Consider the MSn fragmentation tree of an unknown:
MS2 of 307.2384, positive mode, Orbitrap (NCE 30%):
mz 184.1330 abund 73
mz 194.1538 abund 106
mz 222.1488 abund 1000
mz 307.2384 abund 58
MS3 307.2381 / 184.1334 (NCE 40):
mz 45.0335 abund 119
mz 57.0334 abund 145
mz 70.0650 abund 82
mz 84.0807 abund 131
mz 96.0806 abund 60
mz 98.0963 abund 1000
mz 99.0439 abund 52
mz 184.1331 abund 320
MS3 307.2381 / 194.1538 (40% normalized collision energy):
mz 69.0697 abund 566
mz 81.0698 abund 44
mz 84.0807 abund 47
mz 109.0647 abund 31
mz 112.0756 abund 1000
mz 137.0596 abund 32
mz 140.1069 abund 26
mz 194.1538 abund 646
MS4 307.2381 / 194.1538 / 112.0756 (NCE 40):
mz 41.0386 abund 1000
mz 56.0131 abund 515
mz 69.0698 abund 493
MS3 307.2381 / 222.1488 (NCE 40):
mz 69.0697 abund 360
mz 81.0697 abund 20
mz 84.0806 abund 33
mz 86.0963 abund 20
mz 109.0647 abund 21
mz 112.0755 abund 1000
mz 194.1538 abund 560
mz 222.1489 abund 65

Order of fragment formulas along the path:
C18H31N2O2+, minus C6H11NO gives C12H20NO+, minus C6H10 gives C6H10NO+
C18H31N2O2+, minus C5H11N gives C13H20NO2+
Adduct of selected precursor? [M+H]+. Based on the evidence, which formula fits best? C18H30N2O2. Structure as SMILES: O=C(C1CCC(C(=O)N2CCCCC2)CC1)N1CCCCC1.
